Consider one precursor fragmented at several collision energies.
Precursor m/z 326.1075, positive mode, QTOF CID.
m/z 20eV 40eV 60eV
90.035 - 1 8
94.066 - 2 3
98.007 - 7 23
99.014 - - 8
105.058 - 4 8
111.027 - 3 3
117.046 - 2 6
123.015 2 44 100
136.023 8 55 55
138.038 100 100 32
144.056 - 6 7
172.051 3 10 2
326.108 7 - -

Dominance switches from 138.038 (C7H8NS+) to 123.015 (C6H5NS+) across the collision energy range.
Q: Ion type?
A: [M+H]+
Q: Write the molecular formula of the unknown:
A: C16H15N5OS
Q: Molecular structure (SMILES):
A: c1c(C(=O)NC(c2nccs2)C2CC2)cccc1-n1cncn1
Q: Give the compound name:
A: N-[cyclopropyl(1,3-thiazol-2-yl)methyl]-3-(1H-1,2,4-triazol-1-yl)benzamide
